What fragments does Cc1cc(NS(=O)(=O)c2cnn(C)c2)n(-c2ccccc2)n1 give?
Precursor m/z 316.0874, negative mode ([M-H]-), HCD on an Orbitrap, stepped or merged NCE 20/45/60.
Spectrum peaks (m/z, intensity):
peak_mz = 54.0345, 63.9623, 81.0454, 117.0454, 145.0076, 171.0803, 316.0874
rel_int = 4, 4, 47, 2, 49, 13, 100
assignment = -, O2S-, C4H5N2-, -, C4H5N2O2S-, C10H9N3-, C14H14N5O2S-
